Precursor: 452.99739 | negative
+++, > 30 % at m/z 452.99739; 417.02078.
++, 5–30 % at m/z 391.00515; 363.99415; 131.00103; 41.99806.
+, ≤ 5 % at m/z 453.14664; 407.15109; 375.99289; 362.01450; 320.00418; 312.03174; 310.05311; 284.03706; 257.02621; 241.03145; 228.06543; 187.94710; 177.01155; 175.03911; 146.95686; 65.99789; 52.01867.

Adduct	[M-H]-
Candidate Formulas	C14H15Cl2F3O9 (+0.3 ppm), C18H15ClN2O6S2 (-3.0 ppm), C16H15Cl2F2N2O5P (-3.8 ppm); 214 CHNOPSFCl formulas within 5 ppm
Formula	C18H15ClN2O6S2
Fragments	417.02078 C18H13N2O6S2-
Class	Benzodioxoles
Smiles	Cc1cc2c(cc1CC(=O)c1sccc1S(=O)(=O)Nc1onc(C)c1Cl)OCO2
Name	Sitaxsentan
Instrument	Orbitrap ID-X
Collision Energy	NCE 20%
